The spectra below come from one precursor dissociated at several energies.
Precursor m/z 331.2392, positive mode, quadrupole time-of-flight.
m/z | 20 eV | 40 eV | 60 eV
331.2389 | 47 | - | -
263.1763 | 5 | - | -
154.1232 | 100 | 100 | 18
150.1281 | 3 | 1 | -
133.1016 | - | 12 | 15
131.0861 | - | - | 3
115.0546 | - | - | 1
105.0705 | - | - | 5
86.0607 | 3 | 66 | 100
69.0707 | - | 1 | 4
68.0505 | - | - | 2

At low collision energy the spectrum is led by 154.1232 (C9H16NO+); at high energy, 86.0607 (C4H8NO+) takes over.
What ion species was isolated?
[M+H]+
For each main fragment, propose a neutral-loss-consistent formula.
154.1232 C9H16NO+, 133.1016 C10H13+, 86.0607 C4H8NO+
Write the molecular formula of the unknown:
C20H30N2O2
SMILES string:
Cc1cc(C)cc(CCNC(=O)C2COCCN2C2CCCC2)c1
